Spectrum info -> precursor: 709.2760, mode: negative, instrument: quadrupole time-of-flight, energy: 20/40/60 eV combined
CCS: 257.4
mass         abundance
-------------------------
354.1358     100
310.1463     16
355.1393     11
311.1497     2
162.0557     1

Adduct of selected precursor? [2M-H]-
What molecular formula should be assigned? C20H21NO5
Which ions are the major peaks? 354.1358 C20H20NO5-; 310.1463 C19H20NO3-
Detected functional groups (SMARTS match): carboxylic acid; amide; benzene ring; morpholine
Structure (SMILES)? O=C(O)CC1COCCN1C(=O)c1ccc(OCc2ccccc2)cc1
